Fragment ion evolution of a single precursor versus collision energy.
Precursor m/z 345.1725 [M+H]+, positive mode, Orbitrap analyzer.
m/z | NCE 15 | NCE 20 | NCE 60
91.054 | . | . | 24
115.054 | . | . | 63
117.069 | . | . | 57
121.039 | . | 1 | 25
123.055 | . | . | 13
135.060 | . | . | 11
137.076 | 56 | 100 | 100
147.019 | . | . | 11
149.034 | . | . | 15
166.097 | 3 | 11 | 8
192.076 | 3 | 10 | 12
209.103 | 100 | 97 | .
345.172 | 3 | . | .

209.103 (C9H13N4O2+) dominates at low energy and 137.076 (C9H10F+) at high energy.
{"fragments": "209.103 C9H13N4O2+; 192.076 C9H10N3O2+; 166.097 C8H12N3O+; 149.034 C7H5N2O2+; 147.019 C7H3N2O2+; 137.076 C9H10F+; 135.060 C9H8F+; 123.055 C6H7N2O+", "formula": "C18H21FN4O2", "smiles": "Cc1cc(F)ccc1C(C)NC(=O)Nc1ccc(C(=O)N(C)C)cn1"}
